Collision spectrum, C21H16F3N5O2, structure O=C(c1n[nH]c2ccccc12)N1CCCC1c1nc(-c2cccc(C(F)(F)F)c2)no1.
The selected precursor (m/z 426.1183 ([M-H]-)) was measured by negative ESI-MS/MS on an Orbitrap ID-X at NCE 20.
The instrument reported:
m/e|I(rel)
41.998|0.06
117.045|0.14
142.040|0.07
160.051|0.05
161.035|0.08
184.087|0.12
212.082|0.69
255.088|0.04
265.059|0.05
426.118|1.00
